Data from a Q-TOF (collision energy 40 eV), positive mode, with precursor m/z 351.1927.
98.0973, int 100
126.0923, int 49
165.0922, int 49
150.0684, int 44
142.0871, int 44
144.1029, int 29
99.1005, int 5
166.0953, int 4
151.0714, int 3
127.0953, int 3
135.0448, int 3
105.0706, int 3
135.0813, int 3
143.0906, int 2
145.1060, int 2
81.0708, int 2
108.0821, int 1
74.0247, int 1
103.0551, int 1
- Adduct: [M+H]+
- Which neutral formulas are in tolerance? C18H32ClFOS (+2.2 ppm), C18H26N2O5 (+3.6 ppm), C18H27ClN4O (-5.5 ppm); 41 CHNOPSFCl formulas within 10 ppm
- What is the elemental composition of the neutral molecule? C18H26N2O5
- Annotate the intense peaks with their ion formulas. 165.0922 C10H13O2+, 150.0684 C9H10O2+, 144.1029 C7H14NO2+, 142.0871 C7H12NO2+, 135.0448 C8H7O2+, 126.0923 C7H12NO+, 105.0706 C8H9+, 98.0973 C6H12N+
- Proposed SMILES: C1(C)CCN(C(=O)NCCc2cc(OC)ccc2OC)CC1C(=O)O
